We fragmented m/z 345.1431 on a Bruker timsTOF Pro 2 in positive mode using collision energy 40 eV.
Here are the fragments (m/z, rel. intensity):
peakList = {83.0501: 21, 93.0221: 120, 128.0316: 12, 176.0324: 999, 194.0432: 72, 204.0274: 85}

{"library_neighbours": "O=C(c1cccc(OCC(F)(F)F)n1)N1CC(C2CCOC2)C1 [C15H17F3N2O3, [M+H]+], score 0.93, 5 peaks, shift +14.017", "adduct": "[M+H]+", "formula": "C16H19F3N2O3", "smiles": "FC(F)(F)COc1cccc(C(=O)N(CC2CCOC2)C2CC2)n1"}
